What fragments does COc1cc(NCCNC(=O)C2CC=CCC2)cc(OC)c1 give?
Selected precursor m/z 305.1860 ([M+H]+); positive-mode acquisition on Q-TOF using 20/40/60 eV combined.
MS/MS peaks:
Tall (above 30% of base peak): m/z 152.108 [C9H14NO+] / 98.060 [C5H8NO+]
Medium (5-30%): m/z 305.186 [C17H25N2O3+] / 81.070 [C6H9+] / 79.054 [C6H7+]
Short (below 5%): m/z 180.102 [C10H14NO2+] / 154.087 [C8H12NO2+] / 288.159 [C17H22NO3+] / 124.076 [C7H10NO+] / 197.129 [C10H17N2O2+]
